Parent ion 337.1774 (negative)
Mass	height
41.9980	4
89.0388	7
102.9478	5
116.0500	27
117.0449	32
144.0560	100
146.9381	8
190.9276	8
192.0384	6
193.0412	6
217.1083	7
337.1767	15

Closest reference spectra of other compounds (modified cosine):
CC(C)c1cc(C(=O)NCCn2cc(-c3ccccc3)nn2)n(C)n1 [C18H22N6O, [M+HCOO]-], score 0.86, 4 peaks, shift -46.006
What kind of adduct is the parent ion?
[M-H]-
What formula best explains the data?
C18H22N6O
Which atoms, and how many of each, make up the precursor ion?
C18H21N6O-
Structural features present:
amide, benzene ring, pyrazole
What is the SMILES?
Cc1c(C(=O)NCCn2cc(-c3ccccc3)nn2)cnn1C(C)C
Instrument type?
Orbitrap ID-X
Which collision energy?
stepped or merged NCE 15/20/60
